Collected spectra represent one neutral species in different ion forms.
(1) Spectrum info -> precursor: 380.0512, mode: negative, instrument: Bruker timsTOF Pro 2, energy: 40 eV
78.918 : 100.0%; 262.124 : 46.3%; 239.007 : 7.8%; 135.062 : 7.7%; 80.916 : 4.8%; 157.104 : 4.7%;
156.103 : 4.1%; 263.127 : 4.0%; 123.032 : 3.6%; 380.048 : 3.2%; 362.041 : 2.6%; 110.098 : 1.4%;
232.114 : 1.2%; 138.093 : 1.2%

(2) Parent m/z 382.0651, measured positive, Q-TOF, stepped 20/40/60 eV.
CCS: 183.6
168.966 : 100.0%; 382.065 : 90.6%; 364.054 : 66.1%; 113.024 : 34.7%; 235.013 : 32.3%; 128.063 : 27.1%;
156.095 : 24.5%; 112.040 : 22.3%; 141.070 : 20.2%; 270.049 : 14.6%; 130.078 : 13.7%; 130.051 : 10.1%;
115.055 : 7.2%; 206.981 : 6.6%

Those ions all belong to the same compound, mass 381.0585 from 380.0512 as [M-H]-; 381.0578 from 382.0651 as [M+H]+.
What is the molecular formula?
C17H20BrNO4
Which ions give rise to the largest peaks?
from the [M-H]- precursor, 239.007 C11H12BrO-, 156.103 C8H14NO2-, 123.032 C6H5NO2-, 78.918 Br-
Structural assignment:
O=C(O)C1CC1C(=O)NCC1(c2ccc(Br)cc2)CCOCC1
